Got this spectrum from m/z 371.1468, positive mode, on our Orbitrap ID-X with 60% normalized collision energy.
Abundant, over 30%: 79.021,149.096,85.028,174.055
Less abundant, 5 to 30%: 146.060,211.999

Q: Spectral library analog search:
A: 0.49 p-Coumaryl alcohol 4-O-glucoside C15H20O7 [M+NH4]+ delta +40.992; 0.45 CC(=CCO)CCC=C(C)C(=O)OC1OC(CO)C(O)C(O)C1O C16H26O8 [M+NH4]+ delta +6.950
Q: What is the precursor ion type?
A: [M+Na]+
Q: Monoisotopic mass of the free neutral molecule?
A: 348.1573
Q: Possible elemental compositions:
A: C19H24O6 (+0.8 ppm), C9H22F2N6O6 (+2.0 ppm), C20H25FO2S (+4.7 ppm); 34 CHNOPSFCl formulas within 5 ppm
Q: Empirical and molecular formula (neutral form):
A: C19H24O6
Q: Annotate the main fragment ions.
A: 149.096 C10H13O+; 85.028 C4H5O2+
Q: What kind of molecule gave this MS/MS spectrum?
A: Steroid lactones
Q: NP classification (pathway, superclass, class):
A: Terpenoids; Triterpenoids; Quassinoids
Q: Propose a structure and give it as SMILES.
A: CC1=CC(=O)C(O)C2(C)C1CC(=O)C1(C)C3C(=O)OC(C3C)C(O)C12
Q: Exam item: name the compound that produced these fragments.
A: Eurycomalactone
Q: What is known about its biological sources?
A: Eurycoma longifolia
